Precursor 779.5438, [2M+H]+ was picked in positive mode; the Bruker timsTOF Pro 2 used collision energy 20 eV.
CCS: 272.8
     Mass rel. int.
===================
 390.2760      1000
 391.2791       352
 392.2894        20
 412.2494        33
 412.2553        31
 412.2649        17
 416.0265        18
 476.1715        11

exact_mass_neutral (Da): 389.2678
So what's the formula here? C22H35N3O3
Annotated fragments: 390.2760 C22H36N3O3+
Unsaturation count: 7
